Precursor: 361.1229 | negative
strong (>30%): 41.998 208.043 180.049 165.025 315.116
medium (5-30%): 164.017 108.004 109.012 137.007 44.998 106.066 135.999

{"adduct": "[M+HCOO]-", "candidate_formulas": "C17H20N2O2S (+0.5 ppm), C12H23F2O5P (-1.3 ppm), C10H20N8S2 (-1.7 ppm), C13H23ClF2O4 (-1.9 ppm), C14H18F2N2O4 (+3.9 ppm); 26 CHNOPSFCl formulas within 5 ppm", "formula": "C17H20N2O2S", "fragments": "208.043 C10H10NO2S-, 180.049 C9H10NOS-, 41.998 CNO-", "smiles": "CSc1ccc(C(O)CNC(=O)Nc2ccccc2C)cc1", "instrument": "Orbitrap ID-X, MSn scans merged into one pseudo-MS2", "collision_energy": "NCE 15/20/40/60 merged"}
